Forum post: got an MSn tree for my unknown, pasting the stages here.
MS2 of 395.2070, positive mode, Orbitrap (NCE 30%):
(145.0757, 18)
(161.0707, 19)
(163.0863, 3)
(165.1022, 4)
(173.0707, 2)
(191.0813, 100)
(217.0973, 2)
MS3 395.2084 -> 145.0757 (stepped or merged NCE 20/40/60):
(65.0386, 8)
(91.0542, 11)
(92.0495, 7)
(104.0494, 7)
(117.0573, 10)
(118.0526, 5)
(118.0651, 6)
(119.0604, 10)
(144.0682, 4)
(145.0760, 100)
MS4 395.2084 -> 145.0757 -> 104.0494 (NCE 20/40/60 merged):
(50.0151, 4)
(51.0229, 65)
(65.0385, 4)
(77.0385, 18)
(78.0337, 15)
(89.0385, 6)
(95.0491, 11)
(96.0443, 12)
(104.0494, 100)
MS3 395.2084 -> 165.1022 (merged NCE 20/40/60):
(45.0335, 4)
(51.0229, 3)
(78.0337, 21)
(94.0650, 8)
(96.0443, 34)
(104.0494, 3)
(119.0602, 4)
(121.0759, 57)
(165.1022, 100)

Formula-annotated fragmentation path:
C22H27N4O3+ -(C13H18N2O3)-> C9H9N2+ -(C2H3N)-> C7H6N+
C22H27N4O3+ -(C13H14N2O2)-> C9H13N2O+
{"adduct": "[M+H]+", "formula": "C22H26N4O3", "smiles": "C1CCN(c2ccc(C)cc2)C(=O)C1NC(=O)c1cccnc1N1CCOCC1"}
